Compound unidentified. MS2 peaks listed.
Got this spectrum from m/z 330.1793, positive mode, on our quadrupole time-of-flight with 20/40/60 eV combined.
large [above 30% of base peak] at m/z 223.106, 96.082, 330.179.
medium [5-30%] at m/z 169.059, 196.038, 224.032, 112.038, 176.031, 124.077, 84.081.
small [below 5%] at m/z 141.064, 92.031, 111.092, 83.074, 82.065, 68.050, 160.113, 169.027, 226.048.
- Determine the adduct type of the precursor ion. [M+H]+
- Exact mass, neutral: 329.1715
- Precursor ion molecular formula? C16H23F3N3O+
- Annotate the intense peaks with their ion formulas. 223.106 C9H14F3N2O+; 169.059 C5H8F3N2O+; 96.082 C6H10N+
- Any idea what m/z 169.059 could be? C5H8F3N2O+
- what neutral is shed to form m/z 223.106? C7H9N
- Are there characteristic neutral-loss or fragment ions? 84.081 = tetrahydropyridinium (piperidine type)
- Composition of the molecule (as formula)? C16H22F3N3O
- Total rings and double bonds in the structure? 6
- Can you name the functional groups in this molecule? amide, tertiary amine, aniline nitrogen, benzene ring, piperidine, trifluoromethyl
- Candidate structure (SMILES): Cc1ccc(NC2CCN(CC(=O)NCC(F)(F)F)CC2)cc1
